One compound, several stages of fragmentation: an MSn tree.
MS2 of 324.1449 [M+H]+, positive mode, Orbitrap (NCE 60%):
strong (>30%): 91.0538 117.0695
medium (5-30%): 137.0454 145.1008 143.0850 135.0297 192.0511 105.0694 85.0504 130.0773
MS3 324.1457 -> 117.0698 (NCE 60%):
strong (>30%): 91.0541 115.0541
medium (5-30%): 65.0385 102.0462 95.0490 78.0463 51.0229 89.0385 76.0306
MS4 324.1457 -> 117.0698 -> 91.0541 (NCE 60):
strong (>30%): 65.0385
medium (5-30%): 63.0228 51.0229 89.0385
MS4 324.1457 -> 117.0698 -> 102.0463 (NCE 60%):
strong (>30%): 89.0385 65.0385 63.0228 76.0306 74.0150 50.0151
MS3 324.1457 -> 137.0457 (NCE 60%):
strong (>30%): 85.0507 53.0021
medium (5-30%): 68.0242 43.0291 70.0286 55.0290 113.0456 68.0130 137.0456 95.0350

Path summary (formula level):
C17H18N5O2+ -(C8H9N5O2)-> C9H9+ -(C2H2)-> C7H7+
C17H18N5O2+ -(C8H9N5O2)-> C9H9+ -(CH3)-> C8H6+
C17H18N5O2+ -(C12H13NO)-> C5H5N4O+
{"formula": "C17H17N5O2", "smiles": "O=C(c1cc(=O)n2[nH]cnc2n1)N1CCC(Cc2ccccc2)C1"}
